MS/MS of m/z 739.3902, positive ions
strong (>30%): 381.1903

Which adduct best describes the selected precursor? [2M+Na]+. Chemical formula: C19H26N4O3. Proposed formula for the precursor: C38H52N8NaO6+. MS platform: Bruker timsTOF Pro 2. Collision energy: stepped 20/40/60 eV. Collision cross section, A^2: 265.7.
